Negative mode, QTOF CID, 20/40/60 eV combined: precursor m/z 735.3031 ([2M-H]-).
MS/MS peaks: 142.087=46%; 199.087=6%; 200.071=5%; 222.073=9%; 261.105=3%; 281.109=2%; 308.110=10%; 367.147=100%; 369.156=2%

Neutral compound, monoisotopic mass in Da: 368.1548. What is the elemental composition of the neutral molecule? C18H22F2N2O4. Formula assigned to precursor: C36H43F4N4O8-. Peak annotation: 367.147 C18H21F2N2O4-; 142.087 C7H12NO2-. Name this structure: 3-[N-cyclopropyl-3-(2,6-difluorophenyl)-3-acetamidopropanamido]-2-methylpropanoic acid. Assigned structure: CC(=O)NC(CC(=O)N(CC(C)C(=O)O)C1CC1)c1c(F)cccc1F.
